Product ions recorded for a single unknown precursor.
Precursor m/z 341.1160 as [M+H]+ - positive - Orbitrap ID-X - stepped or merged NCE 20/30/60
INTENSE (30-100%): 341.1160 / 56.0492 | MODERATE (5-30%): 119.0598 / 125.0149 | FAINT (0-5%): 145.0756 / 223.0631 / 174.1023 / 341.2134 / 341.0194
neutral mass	340.1091
precursor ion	C18H18ClN4O+
fragments	223.0631 C11H12ClN2O+; 145.0756 C9H9N2+; 125.0149 C7H6Cl+; 119.0598 C7H7N2+; 56.0492 C3H6N+
diagnostic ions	125.0149 = chlorobenzyl
formula	C18H17ClN4O
rdbe	12
groups	urea, benzene ring, imidazole, aryl chloride
smiles	c1ccc2ncn(C3CN(C(=O)NCc4ccc(Cl)cc4)C3)c2c1
